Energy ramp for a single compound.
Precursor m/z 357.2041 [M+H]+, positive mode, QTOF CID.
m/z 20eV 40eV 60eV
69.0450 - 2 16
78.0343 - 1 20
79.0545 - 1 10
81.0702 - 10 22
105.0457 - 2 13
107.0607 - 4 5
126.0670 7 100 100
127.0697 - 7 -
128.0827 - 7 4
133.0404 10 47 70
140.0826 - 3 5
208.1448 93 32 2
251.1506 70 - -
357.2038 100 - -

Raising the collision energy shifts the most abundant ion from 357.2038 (C18H25N6O2+) to 126.0670 (C5H8N3O+).
{"fragments": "251.1506 C12H19N4O2+; 208.1448 C11H18N3O+; 133.0404 C7H5N2O+; 126.0670 C5H8N3O+; 105.0457 C6H5N2+; 81.0702 C6H9+; 79.0545 C6H7+; 78.0343 C5H4N+", "formula": "C18H24N6O2", "smiles": "Cn1c(C#N)ccc1C(=O)NC1CCCCC1Cc1nn(C)c(=O)n1C"}
